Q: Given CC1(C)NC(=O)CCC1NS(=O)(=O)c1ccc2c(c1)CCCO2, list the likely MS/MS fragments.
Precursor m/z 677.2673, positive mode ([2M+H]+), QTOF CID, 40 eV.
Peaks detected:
72.082=2 <C4H10N+>
126.091=14 <C7H12NO+>
149.059=3
197.027=35 <C9H9O3S+>
322.112=22 <C16H20NO4S+>
339.137=100 <C16H23N2O4S+>
